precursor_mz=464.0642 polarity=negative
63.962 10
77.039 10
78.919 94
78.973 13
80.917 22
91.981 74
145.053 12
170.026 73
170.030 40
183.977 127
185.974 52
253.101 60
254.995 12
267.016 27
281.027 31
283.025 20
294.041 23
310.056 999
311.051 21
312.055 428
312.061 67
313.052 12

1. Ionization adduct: [M-H]-
2. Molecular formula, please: C20H24BrN3O3S
3. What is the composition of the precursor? C20H23BrN3O3S-
4. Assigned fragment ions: 310.056 C13H17BrN3O-, 253.101 C12H17N2O2S-, 183.977 C7H7BrN-, 91.981 CH2NO2S-, 78.919 Br-
5. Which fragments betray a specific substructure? 78.919 = bromide
6. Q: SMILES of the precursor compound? Cc1cc(Br)ccc1NC(=O)CN1CCN(S(=O)(=O)Cc2ccccc2)CC1
7. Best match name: N-(4-bromo-2-methylphenyl)-2-(4-phenylmethanesulfonylpiperazin-1-yl)acetamide
8. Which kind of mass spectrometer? Bruker timsTOF Pro 2
9. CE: 40 eV
10. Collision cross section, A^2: 195.3
